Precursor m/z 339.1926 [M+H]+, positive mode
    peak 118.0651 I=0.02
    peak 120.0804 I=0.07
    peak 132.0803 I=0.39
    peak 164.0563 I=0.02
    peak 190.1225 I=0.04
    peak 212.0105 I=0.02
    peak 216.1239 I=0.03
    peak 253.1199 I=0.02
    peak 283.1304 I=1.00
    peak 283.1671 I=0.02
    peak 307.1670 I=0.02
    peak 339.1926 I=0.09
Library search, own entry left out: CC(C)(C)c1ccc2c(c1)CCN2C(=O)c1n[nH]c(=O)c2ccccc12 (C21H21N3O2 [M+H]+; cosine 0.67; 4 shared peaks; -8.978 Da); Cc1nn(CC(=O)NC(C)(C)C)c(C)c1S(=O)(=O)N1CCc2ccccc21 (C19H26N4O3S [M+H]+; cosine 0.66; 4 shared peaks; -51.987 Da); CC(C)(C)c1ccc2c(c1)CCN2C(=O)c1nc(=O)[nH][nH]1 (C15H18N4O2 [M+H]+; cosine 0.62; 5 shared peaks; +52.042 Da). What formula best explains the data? C18H22N6O. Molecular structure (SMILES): CC(C)(C)n1ncc2c(=O)[nH]c(N3CCC(c4ccccn4)C3)nc21. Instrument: Orbitrap ID-X. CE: NCE 30%.
